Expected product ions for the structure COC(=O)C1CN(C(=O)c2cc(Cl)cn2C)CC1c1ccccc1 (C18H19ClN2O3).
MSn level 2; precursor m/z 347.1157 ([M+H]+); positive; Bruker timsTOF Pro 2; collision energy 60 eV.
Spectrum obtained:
S, above 30% of base peak	78.034; 87.000; 114.011; 142.006
M, 5-30%	128.063; 129.070
W, below 5%	72.984; 111.996; 127.055
CCS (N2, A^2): 181.2
